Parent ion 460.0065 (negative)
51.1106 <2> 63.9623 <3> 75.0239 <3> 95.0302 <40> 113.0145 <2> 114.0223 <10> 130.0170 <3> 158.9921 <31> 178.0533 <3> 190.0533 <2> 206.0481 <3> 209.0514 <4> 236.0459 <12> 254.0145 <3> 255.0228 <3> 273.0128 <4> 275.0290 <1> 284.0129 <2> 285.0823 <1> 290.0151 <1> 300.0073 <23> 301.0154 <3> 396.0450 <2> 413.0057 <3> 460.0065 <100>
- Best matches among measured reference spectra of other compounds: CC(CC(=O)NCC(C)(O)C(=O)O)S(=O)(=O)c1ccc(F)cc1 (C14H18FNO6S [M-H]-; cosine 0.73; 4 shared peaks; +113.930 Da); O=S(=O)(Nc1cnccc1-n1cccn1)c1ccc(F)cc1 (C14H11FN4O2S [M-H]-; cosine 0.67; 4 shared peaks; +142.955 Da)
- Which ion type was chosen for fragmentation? [M-H]-
- Exact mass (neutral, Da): 461.0152
- What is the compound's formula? C19H12FN3O6S2
- Annotated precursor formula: C19H11FN3O6S2-
- What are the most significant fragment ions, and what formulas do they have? 158.9921 C6H4FO2S-, 95.0302 C6H4F-, 63.9623 O2S-
- Double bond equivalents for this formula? 15
- Compound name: AMZ30
- SMILES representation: N#CC(=Cc1cccn1S(=O)(=O)c1cccc([N+](=O)[O-])c1)S(=O)(=O)c1ccc(F)cc1
- Instrument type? Orbitrap ID-X, MSn scans merged into one pseudo-MS2
- CE: stepped or merged NCE 20/40/45/60
